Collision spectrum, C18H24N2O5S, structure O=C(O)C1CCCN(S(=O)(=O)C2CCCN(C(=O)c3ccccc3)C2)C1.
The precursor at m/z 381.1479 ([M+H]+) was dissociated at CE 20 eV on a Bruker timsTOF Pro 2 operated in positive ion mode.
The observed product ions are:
381.149 = 49 <C18H25N2O5S+> | 363.138 = 10 <C18H23N2O4S+> | 252.069 = 100 <C12H14NO3S+> | 188.107 = 85 <C12H14NO+> | 105.034 = 30 <C7H5O+>
